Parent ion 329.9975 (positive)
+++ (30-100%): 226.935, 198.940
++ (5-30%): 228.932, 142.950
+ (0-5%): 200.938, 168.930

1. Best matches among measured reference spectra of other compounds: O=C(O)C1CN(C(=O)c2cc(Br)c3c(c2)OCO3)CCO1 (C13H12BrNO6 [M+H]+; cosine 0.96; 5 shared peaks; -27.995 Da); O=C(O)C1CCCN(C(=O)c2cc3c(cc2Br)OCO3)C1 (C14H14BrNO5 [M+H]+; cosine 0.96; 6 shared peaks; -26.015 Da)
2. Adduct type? [M+H]+
3. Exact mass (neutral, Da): 328.9899
4. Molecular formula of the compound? C12H12BrNO5
5. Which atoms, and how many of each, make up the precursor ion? C12H13BrNO5+
6. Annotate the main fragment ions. 226.935 C8H4BrO3+, 198.940 C7H4BrO2+, 142.950 C5H4Br+
7. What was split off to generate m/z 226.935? C4H9NO2
8. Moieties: carboxylic acid; amide; benzene ring; aryl bromide
9. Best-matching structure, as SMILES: CC(CC(=O)O)NC(=O)c1cc2c(cc1Br)OCO2
10. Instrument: Bruker timsTOF Pro 2
11. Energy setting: 40 eV
12. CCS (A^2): 158.8
